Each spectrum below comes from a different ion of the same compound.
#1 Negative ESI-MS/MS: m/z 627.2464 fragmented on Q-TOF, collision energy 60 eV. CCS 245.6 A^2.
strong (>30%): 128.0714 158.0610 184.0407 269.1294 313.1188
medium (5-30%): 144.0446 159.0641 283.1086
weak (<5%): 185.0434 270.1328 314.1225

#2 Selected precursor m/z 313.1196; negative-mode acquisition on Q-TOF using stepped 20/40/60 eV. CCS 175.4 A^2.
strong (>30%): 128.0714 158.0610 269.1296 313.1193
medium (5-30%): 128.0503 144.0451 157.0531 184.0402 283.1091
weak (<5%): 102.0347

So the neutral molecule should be 314.1268 from 627.2464 as [2M-H]-, 314.1269 from 313.1196 as [M-H]-.
- What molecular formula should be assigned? C17H18N2O4
- What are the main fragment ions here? from the [2M-H]- precursor, 313.1188 C17H17N2O4-, 269.1294 C16H17N2O2-, 184.0407 C11H6NO2-, 158.0610 C10H8NO-, 128.0714 C6H10NO2-
- Elucidated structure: OC(=O)C1(C)CCN(C(=O)Cn2ccc(=O)c3ccccc32)C1
- Proper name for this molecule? 3-methyl-1-[2-(4-oxo-1,4-dihydroquinolin-1-yl)acetyl]pyrrolidine-3-carboxylic acid
